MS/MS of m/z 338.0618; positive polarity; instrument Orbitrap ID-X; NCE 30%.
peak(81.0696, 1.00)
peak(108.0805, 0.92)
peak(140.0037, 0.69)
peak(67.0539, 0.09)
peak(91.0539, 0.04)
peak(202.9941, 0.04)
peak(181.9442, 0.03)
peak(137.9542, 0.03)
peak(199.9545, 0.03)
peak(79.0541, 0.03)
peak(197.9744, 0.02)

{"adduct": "[M+H]+", "formula": "C14H15N3O3S2", "groups": "sulfone, nitrile, thiophene", "smiles": "CS(=O)(=O)c1sccc1-c1noc(C2(C#N)CCCCC2)n1", "name": "1-[3-(2-methanesulfonylthiophen-3-yl)-1,2,4-oxadiazol-5-yl]cyclohexane-1-carbonitrile"}
